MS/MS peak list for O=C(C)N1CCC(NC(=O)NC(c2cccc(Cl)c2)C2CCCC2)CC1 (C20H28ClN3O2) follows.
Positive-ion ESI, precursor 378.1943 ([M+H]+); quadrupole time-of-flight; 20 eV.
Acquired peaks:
Large (over 30%)	143.118 [C7H15N2O+] / 169.098 [C8H13N2O2+] / 186.124 [C8H16N3O2+] / 193.078 [C12H14Cl+]
Medium (5 to 30%)	81.070 [C6H9+] / 125.016 [C7H6Cl+] / 126.091 [C7H12NO+] / 378.193 [C20H29ClN3O2+]
Small (up to 5%)	84.081 [C5H10N+] / 127.087 [C6H11N2O+]
Ion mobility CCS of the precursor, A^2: 189.1
